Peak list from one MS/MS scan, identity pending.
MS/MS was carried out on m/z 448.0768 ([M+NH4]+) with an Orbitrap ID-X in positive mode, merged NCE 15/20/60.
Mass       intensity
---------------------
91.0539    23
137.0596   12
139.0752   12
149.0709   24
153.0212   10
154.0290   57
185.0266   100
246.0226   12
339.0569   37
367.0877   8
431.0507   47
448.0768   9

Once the [M+NH4]+ adduct is accounted for, M = 448.0768 - 18.0338 = 430.0430 Da.
Accurate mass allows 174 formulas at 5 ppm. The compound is C17H19ClN2O5S2 (+1.4 ppm, 9 rings plus double bonds).
Subformula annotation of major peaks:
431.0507 C17H20ClN2O5S2+, loss of ammonia from the adduct (H3N)
367.0877 C17H20ClN2O3S+, loss of H3NO2S
339.0569 C15H16ClN2O3S+, loss of C2H7NO2S
185.0266 C8H9O3S+, loss of C9H14ClN3O2S
153.0212 C7H6ClN2+, loss of C10H17NO5S2
91.0539 C7H7+, loss of C10H16ClN3O5S2
So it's COc1ccc(S(=O)(=O)Nc2ccc(Cl)c(N3CCCS3(=O)=O)c2)cc1C, which fits C17H19ClN2O5S2.
